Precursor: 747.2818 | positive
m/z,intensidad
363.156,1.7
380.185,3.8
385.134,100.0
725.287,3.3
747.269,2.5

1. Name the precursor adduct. [2M+Na]+
2. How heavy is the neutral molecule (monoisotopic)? 362.1453
3. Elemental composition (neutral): C16H21F3N2O4
4. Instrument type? Bruker timsTOF Pro 2
5. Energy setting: 20 eV
6. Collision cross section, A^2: 254.9
